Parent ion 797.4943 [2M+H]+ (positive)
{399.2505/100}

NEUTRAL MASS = 398.2430
FORMULA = C21H30N6O2
FRAGMENTS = 399.2505 C21H31N6O2+
INSTRUMENT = Bruker timsTOF Pro 2
COLLISION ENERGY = 20 eV
CCS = 278.2
